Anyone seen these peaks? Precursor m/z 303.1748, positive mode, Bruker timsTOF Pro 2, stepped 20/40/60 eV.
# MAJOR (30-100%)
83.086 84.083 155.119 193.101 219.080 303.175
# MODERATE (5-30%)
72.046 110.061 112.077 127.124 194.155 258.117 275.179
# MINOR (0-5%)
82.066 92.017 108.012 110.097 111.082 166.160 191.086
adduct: [M+H]+
candidate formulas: C14H23F5O (+2.0 ppm), C14H26N2O3S (+3.7 ppm), C11H24F2N2O5 (+7.3 ppm); 21 CHNOPSFCl formulas within 10 ppm
formula: C14H26N2O3S
fragments: 219.080 C8H15N2O3S+; 193.101 C7H17N2O2S+; 83.086 C6H11+
groups: amide, sulfonamide, piperidine
name: N,N-dimethyl-1-(2,2,3-trimethylbut-3-enoyl)piperidine-3-sulfonamide
smiles: C1C(S(=O)(=O)N(C)C)CCCN1C(=O)C(C)(C)C(=C)C
